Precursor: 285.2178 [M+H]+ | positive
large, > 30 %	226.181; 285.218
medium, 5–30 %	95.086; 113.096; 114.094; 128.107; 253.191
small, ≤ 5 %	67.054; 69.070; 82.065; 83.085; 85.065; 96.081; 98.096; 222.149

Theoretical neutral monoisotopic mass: 284.2100
Best-fit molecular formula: C15H28N2O3
Can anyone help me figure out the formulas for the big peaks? 253.191 C14H25N2O2+, 226.181 C13H24NO2+, 128.107 C7H14NO+, 114.094 C6H12NO+, 113.096 C7H13O+
Functional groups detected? amide; methoxy; tertiary amine; pyrrolidine
Which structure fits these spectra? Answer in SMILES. CNC(=O)C1(COC)CCCN1CCC1CCOCC1
Instrument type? Bruker timsTOF Pro 2
Energy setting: stepped 20/40/60 eV
CCS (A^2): 171.6
